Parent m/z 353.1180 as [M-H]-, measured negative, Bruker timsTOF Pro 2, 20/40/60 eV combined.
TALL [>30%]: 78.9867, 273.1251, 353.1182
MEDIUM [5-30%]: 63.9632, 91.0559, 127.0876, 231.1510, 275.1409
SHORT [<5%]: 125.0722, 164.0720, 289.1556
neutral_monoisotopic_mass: 354.1249. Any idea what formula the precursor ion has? C16H21N2O5S-. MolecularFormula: C16H22N2O5S. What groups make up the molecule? carboxylic acid, amide, sulfonamide, benzene ring, piperidine. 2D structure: C(=O)(NCCc1cccc(C(=O)O)c1)C1CCCCN1S(C)(=O)=O.
